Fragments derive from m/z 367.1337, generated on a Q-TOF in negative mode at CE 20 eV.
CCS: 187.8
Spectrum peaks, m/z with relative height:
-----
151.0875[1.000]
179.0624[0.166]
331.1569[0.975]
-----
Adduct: [M+Cl]-
Formula: C17H21FN4O2
Fragments: 331.1569 C17H20FN4O2-, 179.0624 C9H8FN2O-, 151.0875 C8H11N2O-
Rdbe: 9
Smiles: CN(C)Cc1cc(OC2CCN(C(=O)c3cc(F)c[nH]3)C2)ccn1
